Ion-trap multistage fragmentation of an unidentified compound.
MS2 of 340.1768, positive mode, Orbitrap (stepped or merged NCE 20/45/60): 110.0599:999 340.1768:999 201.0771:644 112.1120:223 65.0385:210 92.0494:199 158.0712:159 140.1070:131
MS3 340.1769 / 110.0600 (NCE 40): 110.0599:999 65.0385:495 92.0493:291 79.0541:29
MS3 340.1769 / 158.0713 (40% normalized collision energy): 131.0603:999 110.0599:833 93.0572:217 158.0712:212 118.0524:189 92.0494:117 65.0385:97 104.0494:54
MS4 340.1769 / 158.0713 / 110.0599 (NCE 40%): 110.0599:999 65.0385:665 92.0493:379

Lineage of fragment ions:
C18H22N5O2+, minus C12H14N4O gives C6H8NO+
C18H22N5O2+, minus C9H14N2O2 gives C9H8N3+
1. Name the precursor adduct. [M+H]+
2. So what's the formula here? C18H21N5O2
3. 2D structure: CN1C(=O)N(c2ccnn2Cc2ccccn2)C(=O)C12CCCCC2
